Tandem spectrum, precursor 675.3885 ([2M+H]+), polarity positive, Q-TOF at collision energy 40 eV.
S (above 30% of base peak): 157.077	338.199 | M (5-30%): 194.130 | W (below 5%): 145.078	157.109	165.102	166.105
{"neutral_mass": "337.1903", "precursor_ion": "C38H47N10O2+", "fragments": "338.199 C19H24N5O+, 194.130 C10H16N3O+, 157.077 C10H9N2+", "formula": "C19H23N5O", "rdbe": "11", "groups": "amide, benzene ring, pyrazole", "smiles": "CCn1cc(C(=O)NCc2ccc(-c3ccn[nH]3)cc2)c(C(C)C)n1", "name": "1-ethyl-3-(propan-2-yl)-N-{[4-(1H-pyrazol-5-yl)phenyl]methyl}-1H-pyrazole-4-carboxamide"}
